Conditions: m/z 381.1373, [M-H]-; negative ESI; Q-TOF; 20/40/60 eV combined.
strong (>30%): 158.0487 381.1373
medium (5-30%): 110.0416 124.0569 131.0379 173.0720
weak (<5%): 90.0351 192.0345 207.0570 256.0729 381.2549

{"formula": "C20H19FN4O3", "groups": "amide, methoxy, benzene ring, pyrazole, aryl fluoride", "smiles": "COc1cn(-c2ccccc2)nc1C(=O)N(C)CC(=O)Nc1cccc(F)c1"}
